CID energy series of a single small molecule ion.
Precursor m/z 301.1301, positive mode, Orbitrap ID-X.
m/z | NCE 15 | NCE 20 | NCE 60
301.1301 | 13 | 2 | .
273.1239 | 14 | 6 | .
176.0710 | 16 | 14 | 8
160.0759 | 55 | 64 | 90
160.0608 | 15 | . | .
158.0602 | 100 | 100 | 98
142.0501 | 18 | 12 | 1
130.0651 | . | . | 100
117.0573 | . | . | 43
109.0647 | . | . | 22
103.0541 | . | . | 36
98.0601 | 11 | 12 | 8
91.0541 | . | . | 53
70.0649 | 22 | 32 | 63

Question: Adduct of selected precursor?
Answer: [M+H]+
Question: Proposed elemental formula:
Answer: C15H16N4O3
Question: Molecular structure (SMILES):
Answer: Cc1cccc(-n2cc(C(=O)N3CCC(C(=O)O)C3)nn2)c1
